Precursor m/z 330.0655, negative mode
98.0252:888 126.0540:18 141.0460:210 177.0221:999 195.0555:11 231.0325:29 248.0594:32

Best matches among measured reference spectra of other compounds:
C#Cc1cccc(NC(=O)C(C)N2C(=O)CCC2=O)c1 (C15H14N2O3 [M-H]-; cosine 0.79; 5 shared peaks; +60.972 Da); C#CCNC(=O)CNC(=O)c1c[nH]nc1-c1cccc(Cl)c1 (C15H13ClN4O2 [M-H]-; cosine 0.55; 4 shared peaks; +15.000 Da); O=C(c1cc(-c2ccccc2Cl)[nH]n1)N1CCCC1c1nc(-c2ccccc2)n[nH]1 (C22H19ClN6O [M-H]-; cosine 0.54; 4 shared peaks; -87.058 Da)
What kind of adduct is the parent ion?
[M-H]-
Candidate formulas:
C16H14ClN3O3 (+1.2 ppm), C9H11ClFN9O2 (+5.9 ppm), C19H10FN3O2 (-8.8 ppm); 75 CHNOPSFCl formulas within 10 ppm
Empirical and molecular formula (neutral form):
C16H14ClN3O3
Fragmentation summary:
177.0221 C9H6ClN2-; 141.0460 C9H5N2-; 98.0252 C4H4NO2-
Does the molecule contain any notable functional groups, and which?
amide, imide, benzene ring, pyridine, aryl chloride
Compound:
N-(4-chloroquinolin-2-yl)-2-(2,5-dioxopyrrolidin-1-yl)propanamide
Proposed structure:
CC(C(=O)Nc1cc(Cl)c2ccccc2n1)N1C(=O)CCC1=O
Instrument:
Bruker timsTOF Pro 2
Energy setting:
40 eV
Collision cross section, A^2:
175.6
